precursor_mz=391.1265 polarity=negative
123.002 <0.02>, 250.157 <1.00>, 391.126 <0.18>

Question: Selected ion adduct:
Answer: [M-H]-
Question: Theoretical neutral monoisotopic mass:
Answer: 392.1341
Question: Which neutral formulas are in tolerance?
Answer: C18H24N4O2S2 (-0.7 ppm), C11H26Cl2N6O5 (-1.0 ppm), C20H22F2N2O2S (-8.2 ppm), C14H30Cl2N2O4S (+8.8 ppm); 150 CHNOPSFCl formulas within 10 ppm
Question: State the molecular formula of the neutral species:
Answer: C18H24N4O2S2
Question: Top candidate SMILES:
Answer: O=C(Nc1nnc(-c2ccsc2)s1)N1CCC(OCC2CCCC2)CC1
Question: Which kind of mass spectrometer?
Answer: Bruker timsTOF Pro 2
Question: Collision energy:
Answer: 40 eV
Question: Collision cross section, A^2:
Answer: 209.6
